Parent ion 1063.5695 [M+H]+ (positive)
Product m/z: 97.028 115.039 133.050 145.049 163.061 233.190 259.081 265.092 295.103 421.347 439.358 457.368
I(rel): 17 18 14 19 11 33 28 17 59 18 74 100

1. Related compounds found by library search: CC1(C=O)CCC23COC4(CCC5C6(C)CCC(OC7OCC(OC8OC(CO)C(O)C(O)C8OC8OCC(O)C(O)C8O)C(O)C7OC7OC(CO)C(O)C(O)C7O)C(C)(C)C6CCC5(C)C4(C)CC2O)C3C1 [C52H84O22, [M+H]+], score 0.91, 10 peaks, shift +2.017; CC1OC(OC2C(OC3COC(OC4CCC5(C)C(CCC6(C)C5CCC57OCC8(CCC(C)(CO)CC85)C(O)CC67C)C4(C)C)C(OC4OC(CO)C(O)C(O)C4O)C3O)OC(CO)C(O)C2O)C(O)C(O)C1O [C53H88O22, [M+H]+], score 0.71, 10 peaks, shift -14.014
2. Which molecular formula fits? C52H86O22
3. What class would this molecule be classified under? Lipids and lipid-like molecules > Prenol lipids > Triterpenoids
4. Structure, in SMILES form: CC1(C)CCC23COC4(CCC5C6(C)CCC(OC7OCC(OC8OC(CO)C(O)C(O)C8OC8OCC(O)C(O)C8O)C(O)C7OC7OC(CO)C(O)C(O)C7O)C(C)(CO)C6CCC5(C)C4(C)CC2O)C3C1
5. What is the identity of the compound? desglucoanagalloside B
6. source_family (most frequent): Primulaceae
7. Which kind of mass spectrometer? Orbitrap ID-X
8. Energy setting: NCE 20
